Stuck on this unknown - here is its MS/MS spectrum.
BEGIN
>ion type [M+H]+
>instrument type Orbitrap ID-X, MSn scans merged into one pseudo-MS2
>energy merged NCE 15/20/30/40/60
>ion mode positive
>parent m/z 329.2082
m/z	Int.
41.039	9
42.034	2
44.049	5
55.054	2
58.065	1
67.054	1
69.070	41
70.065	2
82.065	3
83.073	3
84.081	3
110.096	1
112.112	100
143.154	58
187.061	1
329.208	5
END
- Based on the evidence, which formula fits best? C17H24N6O
- Predicted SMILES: CC1CN(C)CCC1N(C)C(=O)Nc1cnn(-c2ccccc2)n1
